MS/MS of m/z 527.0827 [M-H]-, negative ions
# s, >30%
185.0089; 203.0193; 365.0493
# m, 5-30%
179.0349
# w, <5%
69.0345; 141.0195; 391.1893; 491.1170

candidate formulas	C25H20O13 (-0.8 ppm), C22H18ClFN8O3S (+0.9 ppm), C14H28Cl2F5N4O3PS (-3.3 ppm), C18H24Cl2F2N6O4S (-4.8 ppm); 346 CHNOPSFCl formulas within 5 ppm
formula	C25H20O13
neutral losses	C9H6O3 (a caffeoyl unit) to 365.0493
class	Tetracarboxylic acids and derivatives
np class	Shikimates and Phenylpropanoids; Phenylpropanoids (C6-C3); Cinnamic acids and derivatives
name	(2S,3R,4R)-3,4-bis[[(E)-3-(3,4-dihydroxyphenyl)prop-2-enoyl]oxy]-3,4-dihydro-2H-pyran-2,6-dicarboxylic acid
smiles	O=C(C=Cc1ccc(O)c(O)c1)OC1C=C(C(=O)O)OC(C(=O)O)C1OC(=O)C=Cc1ccc(O)c(O)c1
reported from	Ipomoea batatas
instrument	Orbitrap ID-X
collision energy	NCE 20%
